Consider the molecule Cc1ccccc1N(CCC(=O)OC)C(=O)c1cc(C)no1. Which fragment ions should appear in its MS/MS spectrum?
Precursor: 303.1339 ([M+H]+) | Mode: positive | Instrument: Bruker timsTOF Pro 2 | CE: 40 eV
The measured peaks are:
m/z (Th)  intensity
82.0289  56
87.0441  4
91.0543  5
110.0241  100
120.0811  7
134.0604  5
217.0981  24
229.0978  5
CCS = 165.8
